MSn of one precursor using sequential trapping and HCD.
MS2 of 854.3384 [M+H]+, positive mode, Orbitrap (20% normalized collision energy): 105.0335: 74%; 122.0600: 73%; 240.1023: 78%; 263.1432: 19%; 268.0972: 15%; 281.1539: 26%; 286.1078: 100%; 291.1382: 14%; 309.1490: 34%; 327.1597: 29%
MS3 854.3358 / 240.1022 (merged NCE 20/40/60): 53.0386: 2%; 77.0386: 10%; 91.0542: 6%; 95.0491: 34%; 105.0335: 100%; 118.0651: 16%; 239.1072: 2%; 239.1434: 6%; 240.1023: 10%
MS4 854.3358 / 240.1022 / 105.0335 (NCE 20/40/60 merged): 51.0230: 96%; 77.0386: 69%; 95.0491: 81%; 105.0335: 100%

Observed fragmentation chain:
C47H52NO14+, minus C32H38O12 gives C15H14NO2+, minus C8H9NO gives C7H5O+
{"formula": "C47H51NO14", "class": "Lipids and lipid-like molecules > Prenol lipids > Diterpenoids", "smiles": "CC(=O)OC1C(=O)C2(C)C(O)CC3OCC3(OC(C)=O)C2C(OC(=O)c2ccccc2)C2(O)CC(OC(=O)C(O)C(NC(=O)c3ccccc3)c3ccccc3)C(C)=C1C2(C)C"}
